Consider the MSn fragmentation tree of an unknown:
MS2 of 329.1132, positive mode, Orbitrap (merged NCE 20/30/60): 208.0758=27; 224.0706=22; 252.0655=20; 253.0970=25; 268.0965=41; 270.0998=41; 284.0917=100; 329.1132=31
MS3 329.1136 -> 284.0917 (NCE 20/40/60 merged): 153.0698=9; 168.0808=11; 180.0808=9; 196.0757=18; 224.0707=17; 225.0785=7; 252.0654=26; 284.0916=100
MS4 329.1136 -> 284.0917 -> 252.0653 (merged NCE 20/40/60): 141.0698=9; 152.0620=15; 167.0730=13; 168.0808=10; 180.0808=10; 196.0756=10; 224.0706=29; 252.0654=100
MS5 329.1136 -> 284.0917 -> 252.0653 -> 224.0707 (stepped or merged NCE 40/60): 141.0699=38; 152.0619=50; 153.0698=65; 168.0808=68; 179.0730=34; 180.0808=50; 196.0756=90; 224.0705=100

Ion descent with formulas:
C17H17N2O5+ -(CH3NO)-> C16H14NO4+ -(CH4O)-> C15H10NO3+ -(CO)-> C14H10NO2+
Precursor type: [M+H-H2O]+. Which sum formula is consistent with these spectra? C17H18N2O6. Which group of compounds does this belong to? Organoheterocyclic compounds > Pyridines and derivatives > Hydropyridines. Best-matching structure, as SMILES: C1(C(=O)OC)=C(C)NC(C)=C(C(=O)OC)C1c1ccccc1[N+](=O)[O-]. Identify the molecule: nifedipine.
